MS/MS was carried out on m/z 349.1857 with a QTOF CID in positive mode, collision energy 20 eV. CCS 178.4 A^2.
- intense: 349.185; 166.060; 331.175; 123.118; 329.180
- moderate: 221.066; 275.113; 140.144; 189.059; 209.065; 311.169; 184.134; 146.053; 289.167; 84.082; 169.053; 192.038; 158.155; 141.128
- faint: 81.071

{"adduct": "[M+H]+", "formula": "C15H23F3N4O2", "smiles": "CC(C)CC1(CO)CCCN1C(=O)Nc1cn(C)nc1C(F)(F)F"}
